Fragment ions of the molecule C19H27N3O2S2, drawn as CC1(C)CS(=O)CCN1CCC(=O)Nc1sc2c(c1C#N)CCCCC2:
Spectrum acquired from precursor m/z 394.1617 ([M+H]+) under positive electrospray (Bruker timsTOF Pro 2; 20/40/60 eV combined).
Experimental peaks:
strong (>30%): 394.1634 [C19H28N3O2S2+]
medium (5-30%): 102.0382 [C4H8NS+] 104.0175 [C3H6NOS+] 160.0800 [C7H14NOS+] 205.0800 [C11H13N2S+] 276.1175 [C14H18N3OS+] 336.1210 [C16H22N3OS2+] 339.1080 [C15H21N3O2S2+]
Ion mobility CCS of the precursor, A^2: 195.7
